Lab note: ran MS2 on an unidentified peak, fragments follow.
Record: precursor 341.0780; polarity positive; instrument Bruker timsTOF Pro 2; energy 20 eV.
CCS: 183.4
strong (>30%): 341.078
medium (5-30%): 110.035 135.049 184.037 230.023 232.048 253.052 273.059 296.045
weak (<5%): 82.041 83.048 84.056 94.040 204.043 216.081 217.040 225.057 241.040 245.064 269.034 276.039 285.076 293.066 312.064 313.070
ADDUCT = [M+H]+
FORMULA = C13H8F4N6O
SMILES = FC(F)(F)c1c(C(=O)Nc2cn[nH]c2)nnn1-c1cccc(F)c1
NAME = 1-(3-fluorophenyl)-N-(1H-pyrazol-4-yl)-5-(trifluoromethyl)-1H-1,2,3-triazole-4-carboxamide
